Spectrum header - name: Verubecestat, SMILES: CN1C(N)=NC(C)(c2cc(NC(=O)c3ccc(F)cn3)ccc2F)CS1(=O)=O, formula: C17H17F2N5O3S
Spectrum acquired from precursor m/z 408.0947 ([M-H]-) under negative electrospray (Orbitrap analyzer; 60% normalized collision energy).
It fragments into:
- high (above 30% of base peak): 63.962; 64.970; 78.985; 108.012; 161.015; 182.035; 202.042; 231.037
